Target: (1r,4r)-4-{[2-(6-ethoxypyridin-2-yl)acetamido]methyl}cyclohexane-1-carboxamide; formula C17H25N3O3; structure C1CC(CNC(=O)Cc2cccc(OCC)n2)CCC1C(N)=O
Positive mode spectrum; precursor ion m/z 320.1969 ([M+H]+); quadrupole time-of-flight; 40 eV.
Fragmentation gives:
80.050, 19.8 "C5H6N+"; 81.034, 4.0 "C5H5O+"; 93.070, 5.2 "C7H9+"; 95.086, 26.1 "C7H11+"; 97.101, 4.0 "C7H13+"; 108.045, 28.4 "C6H6NO+"; 135.056, 4.6 "C7H7N2O+"; 136.040, 16.3 "C7H6NO2+"; 136.076, 100.0 "C8H10NO+"; 140.108, 10.3 "C8H14NO+"; 164.071, 10.5 "C9H10NO2+"; 247.145, 4.5 "C14H19N2O2+"
